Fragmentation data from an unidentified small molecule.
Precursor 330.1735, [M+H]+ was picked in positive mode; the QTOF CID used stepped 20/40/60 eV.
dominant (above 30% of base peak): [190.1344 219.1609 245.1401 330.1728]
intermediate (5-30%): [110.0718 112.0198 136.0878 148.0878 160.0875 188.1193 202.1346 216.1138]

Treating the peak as [M+H]+ leaves a neutral of 330.1735 - 1.0073 = 329.1662 Da.
Accurate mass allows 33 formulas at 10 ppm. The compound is C17H20FN5O (+3.1 ppm, 10 rings plus double bonds).
Diagnostic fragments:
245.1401 C13H17N4O+, loss of C4H4FN
219.1609 C12H19N4+, loss of C5H2FNO
216.1138 C12H14N3O+, loss of C5H7FN2
190.1344 C11H16N3+, loss of C6H5FN2O
110.0718 C5H8N3+, loss of C12H13FN2O
Fragmentation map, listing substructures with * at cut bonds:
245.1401 *C(=O)N1CC(c2nc(C3CC3)n[nH]2)C(C2CC2)C1
219.1609 *N1CC(c2nc(C3CC3)n[nH]2)C(C2CC2)C1
110.0718 *c1nc(C2CC2)n[nH]1
All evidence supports C17H20FN5O with the connectivity O=C(c1cc(F)c[nH]1)N1CC(c2nc(C3CC3)n[nH]2)C(C2CC2)C1.
